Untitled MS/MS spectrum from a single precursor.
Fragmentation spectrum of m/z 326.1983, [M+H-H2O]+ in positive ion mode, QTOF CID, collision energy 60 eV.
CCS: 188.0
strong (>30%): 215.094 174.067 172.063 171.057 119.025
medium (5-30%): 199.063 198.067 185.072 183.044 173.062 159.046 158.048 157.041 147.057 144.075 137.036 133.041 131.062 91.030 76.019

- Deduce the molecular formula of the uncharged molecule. C18H25N5O2
- Suggested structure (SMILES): CCn1ccnc1C1OCCC1C(=O)NCc1cccnc1N(C)C
- What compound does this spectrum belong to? (2R,3R)-N-{[2-(dimethylamino)pyridin-3-yl]methyl}-2-(1-ethyl-1H-imidazol-2-yl)oxolane-3-carboxamide
